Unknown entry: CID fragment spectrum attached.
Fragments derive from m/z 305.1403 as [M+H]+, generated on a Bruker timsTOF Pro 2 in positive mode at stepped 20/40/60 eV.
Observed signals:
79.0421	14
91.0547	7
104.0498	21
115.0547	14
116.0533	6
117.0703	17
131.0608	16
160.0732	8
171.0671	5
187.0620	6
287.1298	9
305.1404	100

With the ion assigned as [M+H]+, the free molecule has mass 305.1403 - 1.0073 = 304.1330.
35 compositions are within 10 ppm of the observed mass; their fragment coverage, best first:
C18H16N4O +2.0 ppm, 89%
C8H14F2N10O +3.3 ppm, 89%
C15H20N4OS -9.1 ppm, 87%
C15H17FN4O2 -1.7 ppm, 82%
C8H17FN10S -4.0 ppm, 81%
Parsimony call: C18H16N4O (+2.0 ppm, RDBE 13) beats C8H14F2N10O, which covers the fragments equally but needs more heteroatom kinds.
Consistent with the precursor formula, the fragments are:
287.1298 C18H15N4+, loss of water (H2O)
187.0620 C9H7N4O+, loss of C9H10
171.0671 C9H7N4+, loss of C9H10O
117.0703 C9H9+, loss of C9H8N4O
115.0547 C9H7+, loss of C9H10N4O
104.0498 C7H6N+, loss of C11H11N3O
91.0547 C7H7+, loss of C11H10N4O
79.0421 C5H5N+, loss of C13H12N3O
Substructures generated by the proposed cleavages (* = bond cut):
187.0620 *C(=O)Nc1cc(-c2ccncc2)n[nH]1
117.0703 *C1(c2ccccc2)CC1
115.0547 *C1(c2ccccc2)CC1
79.0421 *c1ccncc1
The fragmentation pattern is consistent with O=C(Nc1cc(-c2ccncc2)n[nH]1)C1(c2ccccc2)CC1, formula C18H16N4O.
